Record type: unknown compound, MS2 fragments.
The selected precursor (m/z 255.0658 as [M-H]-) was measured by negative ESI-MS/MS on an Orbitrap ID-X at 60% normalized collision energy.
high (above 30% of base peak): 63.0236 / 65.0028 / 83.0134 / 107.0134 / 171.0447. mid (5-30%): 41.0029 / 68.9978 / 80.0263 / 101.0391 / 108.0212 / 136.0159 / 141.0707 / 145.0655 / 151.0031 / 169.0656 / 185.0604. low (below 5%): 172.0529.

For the [M-H]- case the neutral comes to 255.0658 + 1.0073 = 256.0731 Da.
Entry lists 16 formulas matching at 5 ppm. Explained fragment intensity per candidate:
C10H13ClN4O2 +1.5 ppm, 98%
C15H12O4 -1.9 ppm, 100%
C9H13N4O3P +2.1 ppm, 97%
Fragment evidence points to C15H12O4; deviation -1.9 ppm, 10 rings plus double bonds.
Peak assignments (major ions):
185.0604 C12H9O2-, loss of C3H2O2
151.0031 C7H3O4-, loss of C8H8
136.0159 C7H4O3-, loss of C8H7O
108.0212 C6H4O2-, loss of C9H7O2
107.0134 C6H3O2-, loss of C9H8O2
101.0391 C8H5-, loss of C7H6O4
68.9978 C3HO2-, loss of C12H10O2
63.0236 C5H3-, loss of C10H8O4
41.0029 C2HO-, loss of C13H10O3
Rough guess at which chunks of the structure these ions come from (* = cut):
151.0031 *Oc1cc(O)cc(O)c1C(*)=O
136.0159 *C(=O)c1c(*)cc(O)cc1O
108.0212 *c1cc(O)cc(O)c1*
107.0134 *c1cc(O)cc(O)c1*
The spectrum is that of Pinocembrin, C15H12O4, SMILES O=C1CC(c2ccccc2)Oc2cc(O)cc(O)c21.
Anyone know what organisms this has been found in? Glycyrrhiza glabra, Boesenbergia rotunda, Populus candicans, among others
